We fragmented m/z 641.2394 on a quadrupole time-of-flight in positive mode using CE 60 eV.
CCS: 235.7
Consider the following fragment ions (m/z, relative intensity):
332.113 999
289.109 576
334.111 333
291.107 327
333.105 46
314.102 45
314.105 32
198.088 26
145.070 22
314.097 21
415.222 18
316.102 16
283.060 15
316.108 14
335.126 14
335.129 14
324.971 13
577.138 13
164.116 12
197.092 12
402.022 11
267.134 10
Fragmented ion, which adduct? [2M+Na]+. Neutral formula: C15H20ClN3O2. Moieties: amide; urea; benzene ring; pyrrolidine; aryl chloride. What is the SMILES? CN(CC(=O)N1CCCC1Cc1ccccc1Cl)C(N)=O.
